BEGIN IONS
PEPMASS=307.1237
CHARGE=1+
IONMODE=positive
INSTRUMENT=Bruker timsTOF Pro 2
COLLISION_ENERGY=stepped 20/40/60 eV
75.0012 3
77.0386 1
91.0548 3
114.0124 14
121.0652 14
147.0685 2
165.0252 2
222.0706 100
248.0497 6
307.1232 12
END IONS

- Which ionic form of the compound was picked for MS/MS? [M+H]+
- Neutral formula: C14H18N4O2S
- Putative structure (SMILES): O(C)c1cccc(Cc2nnc(NC(=O)NC(C)C)s2)c1
